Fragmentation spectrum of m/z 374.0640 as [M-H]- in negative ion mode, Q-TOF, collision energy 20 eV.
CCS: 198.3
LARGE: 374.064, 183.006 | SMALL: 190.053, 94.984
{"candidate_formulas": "C17H17N3O3S2 (+0.4 ppm), C13H17N3O8S (-6.3 ppm), C9H20Cl2N7O3P (-7.9 ppm); 142 CHNOPSFCl formulas within 10 ppm", "formula": "C17H17N3O3S2", "fragments": "190.053 C10H8NO3-; 183.006 C7H7N2S2-", "smiles": "C(=O)(Nc1ccc2c(c1)OCCCO2)c1cc2sc(N(C)C)nc2s1"}
